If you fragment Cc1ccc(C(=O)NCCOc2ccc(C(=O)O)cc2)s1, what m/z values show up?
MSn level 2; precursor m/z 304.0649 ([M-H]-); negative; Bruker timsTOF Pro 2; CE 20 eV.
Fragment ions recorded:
BIG PEAKS [above 30% of base peak]	93.034,137.024,166.034
MID-SIZE PEAKS [5-30%]	304.064
SMALL PEAKS [below 5%]	136.020
